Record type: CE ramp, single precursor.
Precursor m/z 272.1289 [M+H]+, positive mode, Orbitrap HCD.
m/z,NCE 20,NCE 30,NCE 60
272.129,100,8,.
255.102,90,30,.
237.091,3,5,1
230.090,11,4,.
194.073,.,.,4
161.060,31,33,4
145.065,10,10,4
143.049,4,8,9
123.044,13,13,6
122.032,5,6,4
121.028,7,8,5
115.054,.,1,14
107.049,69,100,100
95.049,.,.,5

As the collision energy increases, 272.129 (C16H18NO3+) gives way to 107.049 (C7H7O+) as the dominant ion.
{"fragments": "255.102 C16H15O3+, 161.060 C10H9O2+, 145.065 C10H9O+, 123.044 C7H7O2+, 115.054 C9H7+, 107.049 C7H7O+", "formula": "C16H17NO3", "class": "Organoheterocyclic compounds > Isoquinolines and derivatives > Benzylisoquinolines", "smiles": "Oc1ccc(CC2NCCc3cc(O)c(O)cc32)cc1", "name": "Norcoclaurine", "reported_from": "Gnetum parvifolium, Nelumbo nucifera, Gnetum montanum and others"}
